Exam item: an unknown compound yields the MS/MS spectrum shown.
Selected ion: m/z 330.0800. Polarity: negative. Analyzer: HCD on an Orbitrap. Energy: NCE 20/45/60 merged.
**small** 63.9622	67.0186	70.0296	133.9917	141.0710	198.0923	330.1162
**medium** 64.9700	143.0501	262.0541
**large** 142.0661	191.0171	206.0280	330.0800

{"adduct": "[M-H]-", "neutral_mass": "331.0878", "formula": "C17H17NO4S", "rdbe": "10", "groups": "alcohol, sulfonamide, benzene ring, furan", "smiles": "CC(O)(CNS(=O)(=O)c1cccc2ccccc12)c1ccco1"}
